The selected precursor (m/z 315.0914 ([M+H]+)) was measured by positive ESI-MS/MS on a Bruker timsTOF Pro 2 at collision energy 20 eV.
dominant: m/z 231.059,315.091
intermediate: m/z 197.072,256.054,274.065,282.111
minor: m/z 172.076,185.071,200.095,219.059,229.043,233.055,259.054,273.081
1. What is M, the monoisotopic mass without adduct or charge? 314.0837
2. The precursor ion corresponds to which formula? C15H15N4O2S+
3. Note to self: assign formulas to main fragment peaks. 231.059 C12H11N2OS+, 219.059 C11H11N2OS+
4. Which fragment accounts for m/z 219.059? C11H11N2OS+
5. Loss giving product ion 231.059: C3H4N2O
6. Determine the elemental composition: C15H14N4O2S
7. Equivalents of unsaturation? 11
8. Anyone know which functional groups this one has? thioether; benzene ring; pyrimidine
9. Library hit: 5-methyl-2-{[(5-methyl-1,3,4-oxadiazol-2-yl)methyl]sulfanyl}-6-phenyl-1,4-dihydropyrimidin-4-one
10. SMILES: Cc1nnc(CSc2nc(=O)c(C)c(-c3ccccc3)[nH]2)o1
